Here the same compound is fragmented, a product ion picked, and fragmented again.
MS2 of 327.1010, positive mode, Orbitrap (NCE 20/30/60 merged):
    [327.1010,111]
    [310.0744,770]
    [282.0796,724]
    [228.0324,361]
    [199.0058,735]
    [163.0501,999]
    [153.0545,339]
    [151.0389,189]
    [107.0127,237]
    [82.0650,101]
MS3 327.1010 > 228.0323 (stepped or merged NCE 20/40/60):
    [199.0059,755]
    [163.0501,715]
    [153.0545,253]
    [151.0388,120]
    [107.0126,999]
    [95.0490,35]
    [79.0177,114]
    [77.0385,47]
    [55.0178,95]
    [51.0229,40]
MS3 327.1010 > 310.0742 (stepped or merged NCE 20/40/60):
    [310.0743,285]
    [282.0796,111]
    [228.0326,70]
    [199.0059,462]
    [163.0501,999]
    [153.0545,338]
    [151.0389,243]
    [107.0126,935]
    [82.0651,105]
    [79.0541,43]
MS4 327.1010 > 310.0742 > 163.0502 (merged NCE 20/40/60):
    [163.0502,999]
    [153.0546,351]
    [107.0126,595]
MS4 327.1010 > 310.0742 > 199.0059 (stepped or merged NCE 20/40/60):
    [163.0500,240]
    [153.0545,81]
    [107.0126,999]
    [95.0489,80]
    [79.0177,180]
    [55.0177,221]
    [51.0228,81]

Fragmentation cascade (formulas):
C14H19N2O5S+ -(C5H9NO)-> C9H10NO4S+
C14H19N2O5S+ -(H3N)-> C14H16NO5S+ -(C6H9NO)-> C8H7O4S+
adduct	[M+H]+
formula	C14H18N2O5S
smiles	NC(=O)C1CCN(S(=O)(=O)c2ccc3c(c2)OCCO3)CC1
name	1-(2,3-dihydro-1,4-benzodioxin-6-ylsulfonyl)piperidine-4-carboxamide
